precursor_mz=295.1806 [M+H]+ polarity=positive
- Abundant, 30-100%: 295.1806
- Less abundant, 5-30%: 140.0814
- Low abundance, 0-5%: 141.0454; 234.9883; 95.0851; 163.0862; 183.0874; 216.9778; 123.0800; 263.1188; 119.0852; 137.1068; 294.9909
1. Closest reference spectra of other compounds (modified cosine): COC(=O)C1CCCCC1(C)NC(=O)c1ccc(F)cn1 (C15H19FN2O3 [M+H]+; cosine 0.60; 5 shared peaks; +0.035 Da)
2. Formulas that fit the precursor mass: C19H22N2O (+0.4 ppm), C11H24ClFN6 (-0.6 ppm), C9H20F2N8O (+1.7 ppm), C11H26N4O3S (+2.6 ppm), C14H22F4N2 (+4.8 ppm); 6 CHNOPSFCl formulas within 5 ppm
3. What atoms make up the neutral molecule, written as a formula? C19H22N2O
4. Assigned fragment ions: 141.0454 C9H5N2+
5. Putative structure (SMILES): Cc1cc(C)c(NC(=O)C2CC2c2ccccc2C)c(C)n1
6. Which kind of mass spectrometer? Orbitrap ID-X
7. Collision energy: NCE 20%
